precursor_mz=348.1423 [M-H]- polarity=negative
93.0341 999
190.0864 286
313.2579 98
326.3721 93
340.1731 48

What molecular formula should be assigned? C19H21F2NO3. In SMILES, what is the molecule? CC(CO)(CNC(=O)c1ccccc1OC(F)F)Cc1ccccc1. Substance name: N-(2-benzyl-3-hydroxy-2-methylpropyl)-2-(difluoromethoxy)benzamide. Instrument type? Bruker timsTOF Pro 2. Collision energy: 60 eV. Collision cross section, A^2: 189.4.
